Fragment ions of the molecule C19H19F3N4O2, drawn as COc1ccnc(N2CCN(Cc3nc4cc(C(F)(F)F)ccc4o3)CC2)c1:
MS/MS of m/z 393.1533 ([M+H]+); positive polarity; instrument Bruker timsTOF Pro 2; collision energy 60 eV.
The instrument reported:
m/z;int;Annotation
82.0663;43;C5H8N+
93.0220;28;
108.0454;272;
108.0693;72;
119.0611;24;
125.0719;157;
133.0767;39;
134.0500;41;
134.0843;27;C8H10N2+
136.0635;76;C7H8N2O+
137.0717;50;
147.0562;31;
149.0718;126;
151.0874;1000;
161.0715;23;C9H9N2O+
162.0797;56;
163.0869;37;C9H11N2O+
175.0875;32;
177.1032;511;
200.0322;34;C9H5F3NO+
